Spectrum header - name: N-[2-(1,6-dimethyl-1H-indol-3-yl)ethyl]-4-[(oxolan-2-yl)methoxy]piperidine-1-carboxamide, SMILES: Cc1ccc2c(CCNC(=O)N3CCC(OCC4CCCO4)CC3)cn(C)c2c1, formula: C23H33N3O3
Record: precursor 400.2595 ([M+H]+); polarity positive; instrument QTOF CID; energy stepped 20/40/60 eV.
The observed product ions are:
ABUNDANT [over 30%] | 84.0810 172.1126 186.1494 215.1184 400.2603
LESS ABUNDANT [5 to 30%] | 85.0651 110.0602 157.0890 160.1123 201.1392 298.1919
LOW ABUNDANCE [up to 5%] | 67.0545 82.0651 112.0761 128.0696 156.0813 187.1238 212.1284
CCS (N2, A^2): 193.6
